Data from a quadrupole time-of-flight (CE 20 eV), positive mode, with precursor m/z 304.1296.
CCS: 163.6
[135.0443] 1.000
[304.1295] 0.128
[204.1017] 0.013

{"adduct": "[M+H]+", "formula": "C15H17N3O4", "smiles": "COc1ccccc1C(=O)NC1COCC1Oc1cn[nH]c1", "name": "2-methoxy-N-[(3S,4S)-4-(1H-pyrazol-4-yloxy)oxolan-3-yl]benzamide"}
